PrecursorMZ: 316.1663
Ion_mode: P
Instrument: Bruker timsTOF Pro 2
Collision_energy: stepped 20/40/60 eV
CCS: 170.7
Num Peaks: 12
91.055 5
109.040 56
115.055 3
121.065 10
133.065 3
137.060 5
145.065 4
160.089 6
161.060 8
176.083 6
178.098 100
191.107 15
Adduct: [M+H]+
Formula: C17H21N3O3
Smiles: COc1ccc(C2CCCN2c2nc(C3CC3)no2)c(OC)c1
